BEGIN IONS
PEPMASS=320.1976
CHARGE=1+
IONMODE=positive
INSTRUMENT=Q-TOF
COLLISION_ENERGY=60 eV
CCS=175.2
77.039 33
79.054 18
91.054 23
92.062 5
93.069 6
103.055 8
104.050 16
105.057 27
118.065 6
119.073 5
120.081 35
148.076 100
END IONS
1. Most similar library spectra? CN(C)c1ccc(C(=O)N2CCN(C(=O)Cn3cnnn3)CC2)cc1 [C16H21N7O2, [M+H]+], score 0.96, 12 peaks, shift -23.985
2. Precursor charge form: [M+H]+
3. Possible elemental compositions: C17H25N3O3 (+2.3 ppm), C12H26ClN7O (+5.0 ppm), C17H25F4N (-6.2 ppm), C14H26F5NO (-9.8 ppm); 17 CHNOPSFCl formulas within 10 ppm
4. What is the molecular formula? C17H25N3O3
5. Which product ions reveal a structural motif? 77.039 = phenyl
6. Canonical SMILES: C(COC)N1CCCN(C(=O)c2ccc(N(C)C)cc2)CC1=O
